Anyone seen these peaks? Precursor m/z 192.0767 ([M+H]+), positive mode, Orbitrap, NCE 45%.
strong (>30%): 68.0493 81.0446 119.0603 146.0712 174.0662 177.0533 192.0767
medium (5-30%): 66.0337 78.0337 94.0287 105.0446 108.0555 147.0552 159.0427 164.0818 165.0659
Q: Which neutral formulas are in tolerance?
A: C9H9N3O2 (-0.3 ppm)
Q: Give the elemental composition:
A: C9H9N3O2
Q: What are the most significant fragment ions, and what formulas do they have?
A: 177.0533 C8H7N3O2+, 174.0662 C9H8N3O+, 164.0818 C8H10N3O+, 159.0427 C8H5N3O+, 146.0712 C8H8N3+
Q: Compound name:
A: 2,7-dimethylpyrazolo[1,5-a]pyrimidine-6-carboxylic acid
Q: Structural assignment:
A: c12cc(C)nn1c(C)c(C(=O)O)cn2
